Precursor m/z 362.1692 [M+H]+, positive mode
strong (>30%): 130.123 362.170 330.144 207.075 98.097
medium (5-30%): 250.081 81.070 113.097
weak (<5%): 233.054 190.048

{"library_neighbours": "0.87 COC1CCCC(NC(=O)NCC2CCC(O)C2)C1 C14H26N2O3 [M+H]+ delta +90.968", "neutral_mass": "361.1613", "candidate_formulas": "C18H26ClF2NO2 (-0.2 ppm), C16H22F3N3O3 (+1.7 ppm), C15H30ClF2NO2S (-9.6 ppm); 67 CHNOPSFCl formulas within 10 ppm", "formula": "C16H22F3N3O3", "smiles": "COC1CCCCC1NC(=O)NCc1ccnc(OCC(F)(F)F)c1", "instrument": "Bruker timsTOF Pro 2", "collision_energy": "20 eV", "ccs": "178.8"}
